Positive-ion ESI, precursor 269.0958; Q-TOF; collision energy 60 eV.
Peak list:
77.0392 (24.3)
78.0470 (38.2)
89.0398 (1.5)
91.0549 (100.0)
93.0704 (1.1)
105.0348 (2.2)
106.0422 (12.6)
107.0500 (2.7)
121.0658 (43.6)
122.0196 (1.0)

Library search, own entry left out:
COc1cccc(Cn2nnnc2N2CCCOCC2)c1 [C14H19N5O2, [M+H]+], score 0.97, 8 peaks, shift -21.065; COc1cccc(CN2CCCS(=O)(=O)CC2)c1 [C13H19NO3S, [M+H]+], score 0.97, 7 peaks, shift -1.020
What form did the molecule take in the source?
[M+H]+
Which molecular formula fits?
C12H16N2O3S
For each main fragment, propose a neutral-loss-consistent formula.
121.0658 C8H9O+, 91.0549 C7H7+, 78.0470 C6H6+
SMILES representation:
COc1cccc(CSC(C)C(=O)NC(N)=O)c1
